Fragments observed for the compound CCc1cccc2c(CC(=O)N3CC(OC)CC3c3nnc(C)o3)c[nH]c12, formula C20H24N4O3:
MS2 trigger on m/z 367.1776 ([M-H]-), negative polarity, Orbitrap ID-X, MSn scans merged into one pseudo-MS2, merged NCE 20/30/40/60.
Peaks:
          M/Z    norm. int.    Annotation
-----------------------------------------
      41.9981           274          CNO-
      58.0293            68       C2H4NO-
      66.0346            44        C4H4N-
      83.0245            47      C3H3N2O-
      91.0301           232       C5H3N2-
     144.0813            41      C10H10N-
     158.0973            95      C11H12N-
     174.0923            70     C11H12NO-
     183.0687           129
     184.0763            39     C12H10NO-
     201.1031           322    C12H13N2O-
     250.1109            88    C16H14N2O-
     276.1137            40
     282.1370            73
     283.1450            93   C17H19N2O2-
     293.1404            39    C17H17N4O-
     308.1401            36   C18H18N3O2-
     325.1668           106   C18H21N4O2-
     335.1514            54   C19H19N4O2-
     367.1773          1000   C20H23N4O3-
